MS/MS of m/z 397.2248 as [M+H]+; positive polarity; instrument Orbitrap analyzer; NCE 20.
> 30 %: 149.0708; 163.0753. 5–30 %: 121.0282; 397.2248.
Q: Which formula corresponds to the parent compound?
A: C22H28N4O3
Q: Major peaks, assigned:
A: 163.0753 C10H11O2+; 149.0708 C8H9N2O+; 121.0282 C7H5O2+
Q: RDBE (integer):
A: 11
Q: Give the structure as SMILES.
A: CC(C)Oc1ccc(C(=O)N2CCN(C(=O)c3cnn4c3CCCC4)CC2)cc1
